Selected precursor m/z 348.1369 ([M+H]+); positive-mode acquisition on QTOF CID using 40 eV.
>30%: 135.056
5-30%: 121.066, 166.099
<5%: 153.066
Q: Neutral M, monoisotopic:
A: 347.1304
Q: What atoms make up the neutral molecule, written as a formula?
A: C17H21N3O3S
Q: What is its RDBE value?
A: 9
Q: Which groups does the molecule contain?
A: amide; benzene ring; imidazole
Q: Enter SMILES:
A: CC(c1ccc(S(C)(=O)=O)cc1)N(C)C(=O)c1cn2c(n1)CCC2
Q: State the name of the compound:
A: N-[1-(4-methanesulfonylphenyl)ethyl]-N-methyl-5H,6H,7H-pyrrolo[1,2-a]imidazole-2-carboxamide
